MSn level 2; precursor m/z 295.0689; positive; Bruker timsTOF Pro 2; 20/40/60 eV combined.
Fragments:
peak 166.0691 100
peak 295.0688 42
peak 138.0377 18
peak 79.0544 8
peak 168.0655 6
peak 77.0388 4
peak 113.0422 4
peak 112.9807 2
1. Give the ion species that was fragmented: [M+H]+
2. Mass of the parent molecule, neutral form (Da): 294.0609
3. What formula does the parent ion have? C12H15N4OS2+
4. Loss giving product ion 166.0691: C3H3N3OS
5. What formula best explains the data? C12H14N4OS2
6. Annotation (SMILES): O=C(NCCc1nc2c(s1)CCCC2)c1cnsn1
